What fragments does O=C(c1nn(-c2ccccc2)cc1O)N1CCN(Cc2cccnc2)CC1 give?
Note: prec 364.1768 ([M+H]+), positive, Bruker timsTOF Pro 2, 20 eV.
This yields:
- 94.0662: 0.666 C6H8N+
- 178.1347: 0.117 C10H16N3+
- 187.0510: 0.093 C10H7N2O2+
- 230.0928: 0.036 C12H12N3O2+
- 271.1200: 0.726 C14H15N4O2+
- 321.1355: 0.069 C18H17N4O2+
- 364.1774: 1.000 C20H22N5O2+
CCS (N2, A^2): 185.6
